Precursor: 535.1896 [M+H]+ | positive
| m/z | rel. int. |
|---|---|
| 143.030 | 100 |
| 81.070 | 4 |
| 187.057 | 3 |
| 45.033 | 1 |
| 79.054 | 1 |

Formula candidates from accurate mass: C27H24F2N6O4 (-0.7 ppm), C13H29F6N10O2PS (-2.7 ppm), C26H27F4N4O2P (+2.9 ppm), C20H31ClN6O9 (-3.3 ppm), C19H34ClF6N2O4P (-4.8 ppm); 253 CHNOPSFCl formulas within 5 ppm
From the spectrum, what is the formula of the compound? C27H24F2N6O4
Major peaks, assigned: 143.030 C7H5F2O+
Top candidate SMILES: COc1cnccc1Nc1nc(-c2nn(Cc3c(F)cc(OCCO)cc3F)c3ccccc23)ncc1OC
Instrument: Orbitrap ID-X
Collision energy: NCE 60
